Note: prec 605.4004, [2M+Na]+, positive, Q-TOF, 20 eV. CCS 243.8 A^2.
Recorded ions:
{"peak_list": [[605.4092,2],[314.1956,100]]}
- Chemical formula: C15H25N5O
- Main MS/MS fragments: 314.1956 C15H25N5NaO+
